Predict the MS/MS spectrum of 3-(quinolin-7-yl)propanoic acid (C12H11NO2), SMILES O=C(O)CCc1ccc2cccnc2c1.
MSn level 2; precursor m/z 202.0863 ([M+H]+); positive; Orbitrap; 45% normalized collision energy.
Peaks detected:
Large (above 30% of base peak)	143.0731
Medium (5-30%)	142.0653; 156.0810; 202.0867
Small (below 5%)	184.0761
